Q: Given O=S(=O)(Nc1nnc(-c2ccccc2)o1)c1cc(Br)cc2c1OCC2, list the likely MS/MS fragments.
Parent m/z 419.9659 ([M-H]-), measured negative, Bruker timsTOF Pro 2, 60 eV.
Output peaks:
78.9190:999 300.9296:333 196.9605:104 103.9694:83 195.9526:44 301.9276:23
